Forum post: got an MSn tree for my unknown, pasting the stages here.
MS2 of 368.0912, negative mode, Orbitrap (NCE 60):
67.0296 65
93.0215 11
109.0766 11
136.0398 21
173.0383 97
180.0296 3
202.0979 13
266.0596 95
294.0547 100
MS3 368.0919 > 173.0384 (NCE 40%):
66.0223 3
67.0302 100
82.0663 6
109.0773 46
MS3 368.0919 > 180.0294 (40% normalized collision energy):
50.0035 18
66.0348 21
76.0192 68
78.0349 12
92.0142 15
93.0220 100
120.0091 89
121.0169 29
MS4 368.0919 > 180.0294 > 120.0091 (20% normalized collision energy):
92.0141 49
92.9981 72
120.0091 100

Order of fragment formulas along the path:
C15H18N3O6S- -(C9H9NO4)-> C6H9N2O2S-
C15H18N3O6S- -(C7H12N2O2S)-> C8H6NO4- -(C2H4O2)-> C6H2NO2-
What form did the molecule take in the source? [M-H]-. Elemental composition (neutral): C15H19N3O6S. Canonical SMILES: C(C)(C)n1cc(S(=O)(=O)Nc2cc(C(=O)O)cc(OC)c2OC)cn1.
